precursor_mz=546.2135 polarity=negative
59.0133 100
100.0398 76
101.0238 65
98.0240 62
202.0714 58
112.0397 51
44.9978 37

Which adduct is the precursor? [M+HCOO]-
Possible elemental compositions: C18H31F4N7O3S (+1.5 ppm), C18H35N3O13 (-3.4 ppm), C25H33Cl2N7 (-4.3 ppm); 119 CHNOPSFCl formulas within 5 ppm
MolecularFormula: C18H35N3O13
Note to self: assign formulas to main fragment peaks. 202.0714 C8H12NO5-; 101.0238 C4H5O3-; 100.0398 C4H6NO2-; 98.0240 C4H4NO2-; 59.0133 C2H3O2-
Which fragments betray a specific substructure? 59.0133 = acetate or sugar cross-ring ion
Classify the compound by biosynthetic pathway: Carbohydrates; Polyols
SMILES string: NC1C(OC2C(CO)OC(OC3C(CO)OC(O)C(N)C3O)C(N)C2O)OC(CO)C(O)C1O
Identify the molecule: D-Glucosaminide
Found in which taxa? Mycosphaerella pinodes
Which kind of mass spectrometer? Orbitrap ID-X
CE: NCE 60
